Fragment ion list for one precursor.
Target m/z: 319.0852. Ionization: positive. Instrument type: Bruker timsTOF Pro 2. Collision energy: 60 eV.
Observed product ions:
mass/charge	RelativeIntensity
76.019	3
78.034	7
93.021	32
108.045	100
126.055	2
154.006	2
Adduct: [M+H]+
Formula: C16H15ClN2O3
Groups: amide; methoxy; benzene ring; pyridine; aryl chloride
Name: 8-chloro-4-(4-methoxypyridine-2-carbonyl)-2-methyl-3,4-dihydro-2H-1,4-benzoxazine
Smiles: COc1ccnc(C(=O)N2CC(C)Oc3c(Cl)cccc32)c1
